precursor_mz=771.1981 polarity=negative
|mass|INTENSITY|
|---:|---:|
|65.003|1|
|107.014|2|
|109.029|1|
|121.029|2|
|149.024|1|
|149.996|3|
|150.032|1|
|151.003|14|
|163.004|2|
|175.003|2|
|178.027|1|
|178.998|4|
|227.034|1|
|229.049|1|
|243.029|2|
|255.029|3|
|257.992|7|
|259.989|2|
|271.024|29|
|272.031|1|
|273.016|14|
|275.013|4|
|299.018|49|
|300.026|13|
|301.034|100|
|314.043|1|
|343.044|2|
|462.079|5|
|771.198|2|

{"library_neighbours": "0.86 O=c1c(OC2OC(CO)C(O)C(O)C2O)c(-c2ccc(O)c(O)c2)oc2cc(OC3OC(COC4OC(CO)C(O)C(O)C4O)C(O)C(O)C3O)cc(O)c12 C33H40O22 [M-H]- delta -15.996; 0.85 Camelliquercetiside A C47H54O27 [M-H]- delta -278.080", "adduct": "[M-H]-", "formula": "C33H40O21", "diagnostic_ions": "151.003 = flavonoid A-ring RDA ion (1,3A-)", "class": "Flavonoids / Flavonoid glycosides", "smiles": "CC1OC(Oc2c(-c3ccc(O)c(O)c3)oc3cc(OC4OC(CO)C(O)C(O)C4O)cc(O)c3c2=O)C(O)C(O)C1OC1OC(CO)C(O)C(O)C1O", "instrument": "Orbitrap ID-X", "collision_energy": "merged NCE 20/45/60"}
